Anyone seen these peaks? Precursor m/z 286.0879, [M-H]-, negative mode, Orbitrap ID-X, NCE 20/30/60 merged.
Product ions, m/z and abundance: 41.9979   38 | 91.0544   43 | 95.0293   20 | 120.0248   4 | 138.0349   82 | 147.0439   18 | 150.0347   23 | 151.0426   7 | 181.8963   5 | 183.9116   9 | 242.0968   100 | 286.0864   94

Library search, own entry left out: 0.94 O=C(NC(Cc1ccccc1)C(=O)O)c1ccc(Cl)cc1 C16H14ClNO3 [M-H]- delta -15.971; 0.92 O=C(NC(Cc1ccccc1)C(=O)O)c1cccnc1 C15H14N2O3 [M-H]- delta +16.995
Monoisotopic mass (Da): 287.0958
Identify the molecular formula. C16H14FNO3
What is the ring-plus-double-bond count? 10
SMILES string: O=C(NC(Cc1ccccc1)C(=O)O)c1ccc(F)cc1
So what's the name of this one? 2-[(4-fluorophenyl)formamido]-3-phenylpropanoic acid
